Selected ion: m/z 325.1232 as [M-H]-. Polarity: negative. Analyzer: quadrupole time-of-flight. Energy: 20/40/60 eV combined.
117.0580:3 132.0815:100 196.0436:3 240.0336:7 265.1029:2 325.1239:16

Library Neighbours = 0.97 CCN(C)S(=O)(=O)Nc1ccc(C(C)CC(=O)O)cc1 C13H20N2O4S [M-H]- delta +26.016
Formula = C15H22N2O4S
Rdbe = 6
Smiles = CC(CC(=O)O)c1ccc(NS(=O)(=O)N2CCCC2C)cc1
Name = 3-(4-{[(2-methylpyrrolidin-1-yl)sulfonyl]amino}phenyl)butanoic acid
